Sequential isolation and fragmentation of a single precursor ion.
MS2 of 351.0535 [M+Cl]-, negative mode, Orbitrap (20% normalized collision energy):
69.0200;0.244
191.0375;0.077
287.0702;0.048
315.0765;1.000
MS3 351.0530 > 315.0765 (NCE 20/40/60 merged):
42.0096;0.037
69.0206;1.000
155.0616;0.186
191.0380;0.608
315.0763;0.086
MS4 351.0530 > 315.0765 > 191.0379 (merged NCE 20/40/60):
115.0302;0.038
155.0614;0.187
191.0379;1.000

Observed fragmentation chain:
C14H13Cl2N6O- -(ClH)-> C14H12ClN6O- -(C4H4N4O)-> C10H8ClN2-
FORMULA	C14H13ClN6O
SMILES	O=C(CCn1cnnn1)Nc1cc(-n2cccc2)ccc1Cl
